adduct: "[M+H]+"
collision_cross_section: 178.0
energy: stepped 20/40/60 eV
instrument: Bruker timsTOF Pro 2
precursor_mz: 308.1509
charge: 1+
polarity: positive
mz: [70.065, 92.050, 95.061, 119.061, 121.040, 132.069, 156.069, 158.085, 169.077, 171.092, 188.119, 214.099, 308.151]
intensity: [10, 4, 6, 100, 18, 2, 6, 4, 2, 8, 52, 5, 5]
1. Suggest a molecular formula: C17H17N5O
2. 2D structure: O=C(Nc1ccncc1)N1CCCC1c1nc2ccccc2[nH]1
